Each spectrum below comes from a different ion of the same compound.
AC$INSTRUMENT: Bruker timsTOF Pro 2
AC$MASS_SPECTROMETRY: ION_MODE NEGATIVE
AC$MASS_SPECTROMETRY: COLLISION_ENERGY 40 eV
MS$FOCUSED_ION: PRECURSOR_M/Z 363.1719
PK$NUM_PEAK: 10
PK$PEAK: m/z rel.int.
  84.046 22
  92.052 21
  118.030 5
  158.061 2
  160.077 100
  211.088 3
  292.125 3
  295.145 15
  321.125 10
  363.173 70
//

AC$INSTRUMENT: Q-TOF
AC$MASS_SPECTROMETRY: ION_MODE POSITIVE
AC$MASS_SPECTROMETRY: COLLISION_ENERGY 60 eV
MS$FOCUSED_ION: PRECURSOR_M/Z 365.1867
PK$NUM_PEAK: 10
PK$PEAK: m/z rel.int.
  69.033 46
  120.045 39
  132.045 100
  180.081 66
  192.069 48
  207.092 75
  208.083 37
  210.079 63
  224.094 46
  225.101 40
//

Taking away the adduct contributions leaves 364.1792 from 363.1719 as [M-H]-; 364.1794 from 365.1867 as [M+H]+.
- Predicted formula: C22H24N2O3
- Top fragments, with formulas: from the [M+H]+ precursor, 210.079 C13H10N2O+, 207.092 C14H11N2+, 192.069 C13H8N2+, 180.081 C13H10N+, 132.045 C8H6NO+
- Molecular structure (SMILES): O=C(Nc1cccc(COCC2CC2)c1)c1cccc(NC(=O)C2CC2)c1
- Proposed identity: 3-cyclopropaneamido-N-{3-[(cyclopropylmethoxy)methyl]phenyl}benzamide
